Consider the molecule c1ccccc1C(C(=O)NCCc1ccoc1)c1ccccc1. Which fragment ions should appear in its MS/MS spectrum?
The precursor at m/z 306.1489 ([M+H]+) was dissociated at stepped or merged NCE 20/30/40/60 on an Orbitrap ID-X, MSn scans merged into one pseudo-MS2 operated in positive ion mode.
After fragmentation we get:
41.039:11 65.039:7 67.054:42 79.054:13 83.049:6 95.049:58 106.065:36 112.076:40 115.054:4 126.046:3 128.062:7 134.060:27 141.070:4 150.046:6 152.062:42 165.070:45 166.078:12 167.085:100 212.107:49 306.149:13
